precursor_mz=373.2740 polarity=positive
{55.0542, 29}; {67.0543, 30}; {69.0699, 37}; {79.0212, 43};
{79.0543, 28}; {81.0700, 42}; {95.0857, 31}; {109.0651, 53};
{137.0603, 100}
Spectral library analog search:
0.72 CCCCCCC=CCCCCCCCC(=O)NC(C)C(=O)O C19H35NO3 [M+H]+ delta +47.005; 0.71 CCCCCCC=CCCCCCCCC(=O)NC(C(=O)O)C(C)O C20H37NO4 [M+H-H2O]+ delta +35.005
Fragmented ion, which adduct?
[M+H-H2O]+
Identify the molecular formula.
C24H38O4
Indicative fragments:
69.0699 = prenyl cation
Chemical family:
Lipids and lipid-like molecules / Prenol lipids
Pathway/superclass/class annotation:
Terpenoids / Meroterpenoids
Inferred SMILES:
COC1=C(OC)C(O)C(CC=C(C)CCC=C(C)CCC=C(C)C)C(C)C1=O
Compound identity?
antroquinonol
Predominant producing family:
Polyporaceae
Instrument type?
Orbitrap ID-X
Which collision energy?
NCE 60
